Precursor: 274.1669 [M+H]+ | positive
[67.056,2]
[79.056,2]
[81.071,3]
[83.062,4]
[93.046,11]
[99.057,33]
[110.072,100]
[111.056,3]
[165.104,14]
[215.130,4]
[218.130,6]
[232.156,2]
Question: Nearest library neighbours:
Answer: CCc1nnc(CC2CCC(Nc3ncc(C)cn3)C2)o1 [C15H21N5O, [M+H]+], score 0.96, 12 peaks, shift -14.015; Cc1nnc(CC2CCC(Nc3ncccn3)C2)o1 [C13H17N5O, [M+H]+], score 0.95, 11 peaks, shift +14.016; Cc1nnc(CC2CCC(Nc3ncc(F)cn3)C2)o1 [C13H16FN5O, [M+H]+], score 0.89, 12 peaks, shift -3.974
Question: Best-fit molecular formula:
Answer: C14H19N5O
Question: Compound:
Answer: 5-methyl-N-[(1S,3R)-3-[(5-methyl-1,3,4-oxadiazol-2-yl)methyl]cyclopentyl]pyrimidin-2-amine
Question: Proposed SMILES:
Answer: Cc1cnc(NC2CCC(Cc3nnc(C)o3)C2)nc1
Question: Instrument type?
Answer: Bruker timsTOF Pro 2
Question: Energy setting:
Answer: 40 eV
Question: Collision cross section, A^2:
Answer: 163.0
